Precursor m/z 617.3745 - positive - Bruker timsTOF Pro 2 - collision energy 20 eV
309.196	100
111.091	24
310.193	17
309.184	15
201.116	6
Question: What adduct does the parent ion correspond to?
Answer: [2M+H]+
Question: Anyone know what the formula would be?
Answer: C15H24N4O3
Question: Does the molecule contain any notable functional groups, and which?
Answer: carboxylic acid, urea, piperidine, pyrazole
Question: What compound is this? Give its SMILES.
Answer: CCc1nn(C)cc1CNC(=O)N1CC(C)CC(C(=O)O)C1
